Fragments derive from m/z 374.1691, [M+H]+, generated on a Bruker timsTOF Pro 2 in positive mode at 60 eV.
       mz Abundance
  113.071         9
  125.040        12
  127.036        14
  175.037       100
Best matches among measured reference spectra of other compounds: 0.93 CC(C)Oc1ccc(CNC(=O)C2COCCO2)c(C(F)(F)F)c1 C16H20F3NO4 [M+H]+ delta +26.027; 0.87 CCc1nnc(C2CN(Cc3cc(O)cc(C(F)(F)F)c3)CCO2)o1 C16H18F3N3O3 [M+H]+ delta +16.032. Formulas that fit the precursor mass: C17H22F3N3O3 (+1.3 ppm), C11H24FN5O8 (+2.5 ppm), C14H24ClN7O3 (-2.9 ppm); 75 CHNOPSFCl formulas within 10 ppm. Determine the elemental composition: C17H22F3N3O3. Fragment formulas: 175.037 C8H6F3O+, 127.036 C7H5F2+, 113.071 C5H9N2O+. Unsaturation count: 7. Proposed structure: CC(C)Oc1ccc(CNC(=O)N2CCNC(=O)C2C)c(C(F)(F)F)c1.
